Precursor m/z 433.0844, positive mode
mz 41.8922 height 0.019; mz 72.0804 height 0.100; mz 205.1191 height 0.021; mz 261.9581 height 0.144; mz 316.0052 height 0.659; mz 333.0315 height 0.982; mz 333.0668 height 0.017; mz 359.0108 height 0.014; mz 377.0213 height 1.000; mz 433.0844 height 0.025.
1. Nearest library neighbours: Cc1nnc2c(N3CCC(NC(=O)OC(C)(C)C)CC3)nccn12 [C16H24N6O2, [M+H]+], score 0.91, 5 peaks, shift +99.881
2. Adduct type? [M+H]+
3. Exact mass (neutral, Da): 432.0771
4. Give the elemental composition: C14H21IN6O2
5. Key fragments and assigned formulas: 377.0213 C10H14IN6O2+; 333.0315 C9H14IN6+; 316.0052 C9H11IN5+; 261.9581 C5H5IN5+; 72.0804 C4H10N+
6. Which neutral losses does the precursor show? C4H8 (butene) to 377.0213; C5H8O2 (a Boc group, as isobutene + CO2) to 333.0315
7. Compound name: tert-Butyl (4-(4-amino-3-iodo-1H-pyrazolo[3,4-d]pyrimidin-1-yl)butyl)carbamate
8. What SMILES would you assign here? CC(C)(C)OC(=O)NCCCCn1nc(I)c2c(N)ncnc21
9. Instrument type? Orbitrap ID-X
10. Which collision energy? 20% (normalized)
